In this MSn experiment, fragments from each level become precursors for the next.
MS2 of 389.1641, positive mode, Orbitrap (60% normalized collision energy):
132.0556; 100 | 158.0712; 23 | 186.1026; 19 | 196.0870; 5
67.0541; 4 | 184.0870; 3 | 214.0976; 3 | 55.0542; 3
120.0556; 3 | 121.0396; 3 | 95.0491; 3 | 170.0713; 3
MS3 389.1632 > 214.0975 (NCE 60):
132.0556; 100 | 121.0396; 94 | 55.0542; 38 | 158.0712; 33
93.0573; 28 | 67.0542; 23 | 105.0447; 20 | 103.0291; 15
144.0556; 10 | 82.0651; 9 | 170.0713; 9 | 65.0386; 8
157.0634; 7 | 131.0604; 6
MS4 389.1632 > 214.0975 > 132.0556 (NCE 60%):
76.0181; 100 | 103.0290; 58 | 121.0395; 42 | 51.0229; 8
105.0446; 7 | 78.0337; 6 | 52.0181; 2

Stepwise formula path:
C19H25N4O3S+ -(C7H13NO2S)-> C12H12N3O+ -(C5H6O)-> C7H6N3+
Q: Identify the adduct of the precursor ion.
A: [M+H]+
Q: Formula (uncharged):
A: C19H24N4O3S
Q: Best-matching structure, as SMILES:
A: N#Cc1ccc(N2CCC(C(=O)N(C3CC3)C3CCS(=O)(=O)C3)CC2)nc1
